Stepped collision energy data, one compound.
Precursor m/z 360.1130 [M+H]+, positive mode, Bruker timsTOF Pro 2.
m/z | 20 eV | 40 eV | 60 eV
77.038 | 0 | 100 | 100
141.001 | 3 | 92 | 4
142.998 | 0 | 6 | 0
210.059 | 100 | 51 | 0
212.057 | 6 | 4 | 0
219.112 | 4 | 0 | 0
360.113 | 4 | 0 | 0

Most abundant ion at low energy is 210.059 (C10H12NO2S+); at high energy it is 77.038 (C6H5+).
- Annotated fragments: 210.059 C10H12NO2S+; 141.001 C6H5O2S+; 77.038 C6H5+
- Formula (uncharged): C16H17N5O3S
- Report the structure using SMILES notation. Cc1c[nH]nc1-c1noc(C2CCCN2S(=O)(=O)c2ccccc2)n1
